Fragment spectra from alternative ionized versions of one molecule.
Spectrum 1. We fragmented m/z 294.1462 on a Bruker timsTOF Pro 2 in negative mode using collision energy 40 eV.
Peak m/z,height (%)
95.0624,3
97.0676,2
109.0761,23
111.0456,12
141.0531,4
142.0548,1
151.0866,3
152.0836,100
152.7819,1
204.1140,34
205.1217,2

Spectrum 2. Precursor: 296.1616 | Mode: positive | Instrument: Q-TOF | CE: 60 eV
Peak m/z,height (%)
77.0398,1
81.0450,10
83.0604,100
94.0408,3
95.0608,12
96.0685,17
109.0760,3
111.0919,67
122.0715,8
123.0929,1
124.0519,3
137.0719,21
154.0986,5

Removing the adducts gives 295.1535 from 294.1462 as [M-H]-; 295.1543 from 296.1616 as [M+H]+.
So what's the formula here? C14H21N3O4
Which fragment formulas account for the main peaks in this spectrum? from the [M+H]+ precursor, 137.0719 C7H9N2O+; 111.0919 C6H11N2+; 96.0685 C5H8N2+; 95.0608 C5H7N2+; 83.0604 C4H7N2+
What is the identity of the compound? 2-[4-(3-ethyl-1-methyl-1H-pyrazole-5-amido)oxan-4-yl]acetic acid
Suggested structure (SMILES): CCc1cc(C(=O)NC2(CC(=O)O)CCOCC2)n(C)n1
